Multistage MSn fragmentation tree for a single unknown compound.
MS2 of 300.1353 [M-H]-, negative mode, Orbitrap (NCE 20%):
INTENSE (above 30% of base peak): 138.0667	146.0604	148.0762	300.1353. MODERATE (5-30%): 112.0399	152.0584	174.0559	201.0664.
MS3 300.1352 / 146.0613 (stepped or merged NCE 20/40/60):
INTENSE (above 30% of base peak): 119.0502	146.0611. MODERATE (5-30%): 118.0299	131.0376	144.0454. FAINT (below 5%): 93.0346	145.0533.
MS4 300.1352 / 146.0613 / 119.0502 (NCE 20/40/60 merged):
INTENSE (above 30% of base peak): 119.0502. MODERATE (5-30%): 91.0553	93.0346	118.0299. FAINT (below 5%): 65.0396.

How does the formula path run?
C16H18N3O3-, minus C7H10N2O2 gives C9H8NO-, minus CHN gives C8H7O-
formula	C16H19N3O3
smiles	CCc1onc(C)c1NC(=O)N1CCc2ccc(O)cc2C1
